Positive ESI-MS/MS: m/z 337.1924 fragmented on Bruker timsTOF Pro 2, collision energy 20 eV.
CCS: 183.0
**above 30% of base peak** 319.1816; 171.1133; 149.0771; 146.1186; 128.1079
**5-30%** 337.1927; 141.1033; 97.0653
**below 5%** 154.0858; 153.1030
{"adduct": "[M+H]+", "neutral_mass": "336.1849", "precursor_ion": "C18H26FN2O3+", "fragments": "319.1816 C18H24FN2O2+, 171.1133 C8H15N2O2+, 149.0771 C10H10F+, 146.1186 C7H16NO2+, 141.1033 C7H13N2O+, 128.1079 C7H14NO+, 97.0653 C6H9O+", "neutral_losses": "H2O (water) to 319.1816", "formula": "C18H25FN2O3", "rdbe": "7", "groups": "alcohol, urea, benzene ring, aryl fluoride", "name": "1-(6-fluoro-1,2,3,4-tetrahydronaphthalen-1-yl)-3-[(4-hydroxyoxan-4-yl)methyl]-3-methylurea", "smiles": "C1CC(O)(CN(C)C(=O)NC2CCCc3cc(F)ccc32)CCO1"}
